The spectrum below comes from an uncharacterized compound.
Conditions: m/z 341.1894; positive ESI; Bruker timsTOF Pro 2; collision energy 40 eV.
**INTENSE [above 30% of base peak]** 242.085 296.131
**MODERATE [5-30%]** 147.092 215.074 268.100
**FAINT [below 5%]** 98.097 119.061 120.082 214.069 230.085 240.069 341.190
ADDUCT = [M+H]+
FORMULA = C18H21FN6
SMILES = CN(C)C1CCCN(c2ccc3nnc(-c4ccccc4F)n3n2)C1
